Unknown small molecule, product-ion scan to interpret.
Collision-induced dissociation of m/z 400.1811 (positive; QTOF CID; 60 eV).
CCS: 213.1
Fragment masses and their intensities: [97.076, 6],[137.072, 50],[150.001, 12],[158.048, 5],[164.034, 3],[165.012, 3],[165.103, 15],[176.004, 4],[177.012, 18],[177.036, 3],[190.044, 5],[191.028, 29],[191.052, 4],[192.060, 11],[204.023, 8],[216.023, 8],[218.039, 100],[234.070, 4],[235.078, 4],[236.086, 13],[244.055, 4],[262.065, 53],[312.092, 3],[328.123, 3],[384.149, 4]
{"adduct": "[M+H]+", "formula": "C20H25N5O2S", "smiles": "c1cc(NC(=O)c2cc(C(C)C)nn2CC)cc2sc(N3CCOCC3)nc12", "name": "1-ethyl-N-[2-(morpholin-4-yl)-1,3-benzothiazol-6-yl]-3-(propan-2-yl)-1H-pyrazole-5-carboxamide"}
